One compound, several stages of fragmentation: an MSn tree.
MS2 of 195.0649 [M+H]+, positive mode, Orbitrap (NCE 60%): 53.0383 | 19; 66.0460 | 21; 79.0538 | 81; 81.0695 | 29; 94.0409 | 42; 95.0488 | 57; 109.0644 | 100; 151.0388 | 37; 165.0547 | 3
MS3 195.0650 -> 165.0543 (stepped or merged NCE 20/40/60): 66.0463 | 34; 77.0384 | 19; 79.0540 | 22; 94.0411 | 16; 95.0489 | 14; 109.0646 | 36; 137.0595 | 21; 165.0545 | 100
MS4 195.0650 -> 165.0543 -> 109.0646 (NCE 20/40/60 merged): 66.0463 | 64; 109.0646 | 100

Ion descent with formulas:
C10H11O4+ -(CH2O)-> C9H9O3+ -(C2O2)-> C7H9O+
Q: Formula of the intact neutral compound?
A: C10H10O4
Q: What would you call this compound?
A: 5,7-Dimethoxyphthalide
Q: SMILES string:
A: COc1cc2c(c(OC)c1)C(=O)OC2
Q: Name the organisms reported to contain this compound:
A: Helichrysum italicum
